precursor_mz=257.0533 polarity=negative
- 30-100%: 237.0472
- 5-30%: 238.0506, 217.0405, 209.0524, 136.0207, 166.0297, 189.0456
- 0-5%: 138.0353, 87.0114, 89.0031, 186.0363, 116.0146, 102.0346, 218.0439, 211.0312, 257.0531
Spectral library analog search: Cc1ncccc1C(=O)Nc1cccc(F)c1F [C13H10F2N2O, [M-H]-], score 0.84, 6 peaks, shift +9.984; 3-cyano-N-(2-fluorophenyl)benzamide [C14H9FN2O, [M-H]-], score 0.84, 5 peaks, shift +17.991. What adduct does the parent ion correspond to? [M-H]-. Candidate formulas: C8H16ClFN2O2S (+0.3 ppm), C14H8F2N2O (+0.4 ppm), C6H12F2N4O3S (+2.9 ppm), C9H6N8O2 (-3.1 ppm), C11H15ClN2OS (+4.7 ppm); 33 CHNOPSFCl formulas within 10 ppm. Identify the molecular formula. C14H8F2N2O. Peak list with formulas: 237.0472 C14H6FN2O-; 217.0405 C14H5N2O-; 209.0524 C13H6FN2-. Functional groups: amide; nitrile; benzene ring; aryl fluoride. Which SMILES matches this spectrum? N#Cc1cccc(C(=O)Nc2ccc(F)cc2F)c1. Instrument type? Bruker timsTOF Pro 2. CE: 20/40/60 eV combined. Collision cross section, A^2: 153.2.
